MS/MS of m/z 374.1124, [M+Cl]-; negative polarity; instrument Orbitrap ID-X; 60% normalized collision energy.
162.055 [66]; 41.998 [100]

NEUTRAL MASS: 339.1430
CANDIDATE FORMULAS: C15H21N3O6 (-0.1 ppm), C13H23F2N3O3S (+0.5 ppm), C13H26NO7P (-5.0 ppm); 22 CHNOPSFCl formulas within 5 ppm
FORMULA: C15H21N3O6
SMILES: O=C(NCCO)c1cc(C(=O)NCCO)cc(C(=O)NCCO)c1
NAME: LM 22A4
